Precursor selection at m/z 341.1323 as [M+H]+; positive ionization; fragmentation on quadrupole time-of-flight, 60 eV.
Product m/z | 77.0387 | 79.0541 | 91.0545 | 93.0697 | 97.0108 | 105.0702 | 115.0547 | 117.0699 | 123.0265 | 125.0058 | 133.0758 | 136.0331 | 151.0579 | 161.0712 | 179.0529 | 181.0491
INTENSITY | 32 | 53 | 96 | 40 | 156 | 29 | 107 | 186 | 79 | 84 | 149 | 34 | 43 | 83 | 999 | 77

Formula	C19H20N2O2S
Smiles	O=C1CCc2cc(NC(=O)c3cc4c(s3)CCCCC4)ccc2N1
